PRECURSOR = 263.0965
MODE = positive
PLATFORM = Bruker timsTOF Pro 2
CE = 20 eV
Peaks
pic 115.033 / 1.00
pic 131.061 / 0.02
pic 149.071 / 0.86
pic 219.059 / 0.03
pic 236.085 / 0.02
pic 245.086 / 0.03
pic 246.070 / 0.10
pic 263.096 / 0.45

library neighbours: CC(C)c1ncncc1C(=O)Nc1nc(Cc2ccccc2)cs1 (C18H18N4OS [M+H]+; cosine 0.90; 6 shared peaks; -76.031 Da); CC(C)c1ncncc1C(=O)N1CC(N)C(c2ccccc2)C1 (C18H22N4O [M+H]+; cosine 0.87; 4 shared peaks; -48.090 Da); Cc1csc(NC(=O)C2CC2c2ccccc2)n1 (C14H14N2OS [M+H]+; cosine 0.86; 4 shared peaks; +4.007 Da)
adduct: [M+H]+
neutral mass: 262.0888
candidate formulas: C12H14N4OS (+1.5 ppm), C11H16ClFN2O2 (+3.0 ppm), C14H15ClN2O (+7.4 ppm); 24 CHNOPSFCl formulas within 10 ppm
formula: C12H14N4OS
precursor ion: C12H15N4OS+
fragments: 246.070 C12H12N3OS+; 149.071 C8H9N2O+; 115.033 C4H7N2S+
neutral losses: H3N (ammonia) to 246.070
smiles: C(=O)(Nc1nc(C)cs1)c1cncnc1C(C)C
